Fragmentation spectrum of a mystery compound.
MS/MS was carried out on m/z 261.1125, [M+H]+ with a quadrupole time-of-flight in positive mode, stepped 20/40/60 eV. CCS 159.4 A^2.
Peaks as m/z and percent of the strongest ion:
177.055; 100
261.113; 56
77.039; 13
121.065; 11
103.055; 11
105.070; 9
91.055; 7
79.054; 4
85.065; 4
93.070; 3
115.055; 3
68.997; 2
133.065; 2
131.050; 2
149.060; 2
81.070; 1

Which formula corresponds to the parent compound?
C15H16O4
Structure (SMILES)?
Cc1cc(=O)oc2cc(OCC3CCCO3)ccc12
